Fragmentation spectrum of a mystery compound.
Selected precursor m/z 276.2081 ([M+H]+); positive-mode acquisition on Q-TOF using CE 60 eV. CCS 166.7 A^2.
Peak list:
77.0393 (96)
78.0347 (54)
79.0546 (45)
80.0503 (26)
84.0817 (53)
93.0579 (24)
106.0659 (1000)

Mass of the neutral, [M+H]+ basis: 276.2081 - 1.0073 = 275.2008 Da
Accurate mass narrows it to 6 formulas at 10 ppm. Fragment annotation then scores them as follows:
C13H26FN3O2 -0.3 ppm, 97%
C16H25N3O +3.9 ppm, 100%
C9H22FN9 +9.5 ppm, 11%
Top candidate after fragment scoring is C16H25N3O at +3.9 ppm with RDBE 6.
Explained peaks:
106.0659 C7H8N+, loss of C9H18N2O
84.0817 C5H10N+, loss of C11H16N2O; tetrahydropyridinium (piperidine type)
79.0546 C6H7+, loss of C10H19N3O
78.0347 C5H4N+, loss of C11H22N2O
77.0393 C6H5+, loss of C10H21N3O
Suggested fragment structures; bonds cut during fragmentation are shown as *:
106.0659 *CCc1ccncc1
84.0817 *C1CCNCC1
78.0347 *c1ccncc1
It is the C16H25N3O compound drawn as CCCN(C(=O)CCc1ccncc1)C1CCNCC1.
